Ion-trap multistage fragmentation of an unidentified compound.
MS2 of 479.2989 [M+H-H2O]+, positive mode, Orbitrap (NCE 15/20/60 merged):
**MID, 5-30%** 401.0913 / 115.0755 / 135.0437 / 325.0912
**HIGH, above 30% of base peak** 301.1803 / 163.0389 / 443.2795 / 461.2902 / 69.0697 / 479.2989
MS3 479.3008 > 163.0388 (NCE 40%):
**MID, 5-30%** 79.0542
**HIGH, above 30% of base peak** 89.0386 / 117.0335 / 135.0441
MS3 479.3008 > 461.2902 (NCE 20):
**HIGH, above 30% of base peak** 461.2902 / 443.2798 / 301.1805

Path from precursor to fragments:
C27H43O7+ -(H2O)-> C27H41O6+
What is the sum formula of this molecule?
C27H44O8
What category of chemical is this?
Steroids and steroid derivatives / Bile acids, alcohols and derivatives
In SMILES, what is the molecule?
CC(O)(CO)CCC(O)C(C)(O)C1CCC2(O)C3=CC(=O)C4CC(O)C(O)CC4(C)C3CCC12C
What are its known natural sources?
Vitex glabrata, Chenopodium quinoa, Vitex pinnata and others
